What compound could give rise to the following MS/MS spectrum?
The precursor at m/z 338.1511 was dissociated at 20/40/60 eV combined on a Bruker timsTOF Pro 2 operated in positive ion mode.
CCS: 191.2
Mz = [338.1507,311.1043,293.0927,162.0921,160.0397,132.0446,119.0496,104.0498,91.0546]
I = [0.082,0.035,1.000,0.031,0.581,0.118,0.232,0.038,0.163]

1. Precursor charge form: [M+H]+
2. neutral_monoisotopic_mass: 337.1426
3. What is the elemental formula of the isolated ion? C19H20N3O3+
4. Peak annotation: 293.0927 C17H13N2O3+, 160.0397 C9H6NO2+, 119.0496 C8H7O+
5. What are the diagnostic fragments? 91.0546 = benzyl/tropylium
6. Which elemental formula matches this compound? C19H19N3O3
7. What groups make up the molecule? amide, lactam, benzene ring
8. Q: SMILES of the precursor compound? C(C)NC(=O)c1cccc(CNC(=O)c2ccc3c(c2)CC(=O)N3)c1
